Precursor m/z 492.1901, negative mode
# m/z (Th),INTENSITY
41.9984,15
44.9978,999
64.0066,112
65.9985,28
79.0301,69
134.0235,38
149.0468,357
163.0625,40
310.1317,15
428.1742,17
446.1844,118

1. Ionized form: [M+HCOO]-
2. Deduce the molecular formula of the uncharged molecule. C24H25N5O4
3. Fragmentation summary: 446.1844 C24H24N5O4-, 163.0625 C7H7N4O-, 149.0468 C6H5N4O-, 134.0235 C5H2N4O-
4. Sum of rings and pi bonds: 15
5. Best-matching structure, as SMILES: COc1cccc(C(O)CN(Cc2ccccc2)C(=O)Cn2cnc3c(cnn3C)c2=O)c1
6. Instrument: Orbitrap ID-X, MSn scans merged into one pseudo-MS2
7. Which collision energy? stepped or merged NCE 15/20/40/60
